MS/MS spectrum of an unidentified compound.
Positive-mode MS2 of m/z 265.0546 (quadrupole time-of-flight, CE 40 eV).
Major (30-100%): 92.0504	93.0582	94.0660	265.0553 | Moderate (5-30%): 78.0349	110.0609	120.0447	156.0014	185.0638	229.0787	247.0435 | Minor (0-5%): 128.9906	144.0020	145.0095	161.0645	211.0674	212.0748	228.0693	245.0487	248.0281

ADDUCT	[M+H]+
FORMULA	C13H10ClFN2O
SMILES	Cc1ccc(C(=O)Nc2cccc(Cl)c2F)cn1
